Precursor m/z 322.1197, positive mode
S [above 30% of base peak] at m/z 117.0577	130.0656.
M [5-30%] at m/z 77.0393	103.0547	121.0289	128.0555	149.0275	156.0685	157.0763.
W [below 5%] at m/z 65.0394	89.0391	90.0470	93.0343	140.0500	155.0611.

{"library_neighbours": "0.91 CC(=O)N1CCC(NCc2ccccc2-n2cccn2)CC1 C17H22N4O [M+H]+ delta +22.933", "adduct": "[M+H]+", "candidate_formulas": "C10H17ClFN7O2 (+2.5 ppm), C18H15N3O3 (+3.4 ppm), C18H15F4N (-5.1 ppm), C13H16ClN7O (+6.0 ppm), C13H24ClN3S2 (+7.5 ppm); 50 CHNOPSFCl formulas within 10 ppm", "formula": "C18H15N3O3", "fragments": "157.0763 C10H9N2+, 156.0685 C10H8N2+, 140.0500 C10H6N+, 121.0289 C7H5O2+, 117.0577 C8H7N+, 90.0470 C7H6+, 77.0393 C6H5+", "smiles": "O=C(O)c1ccc(C(=O)NCc2ccccc2-n2cccn2)cc1", "instrument": "Bruker timsTOF Pro 2", "collision_energy": "60 eV"}
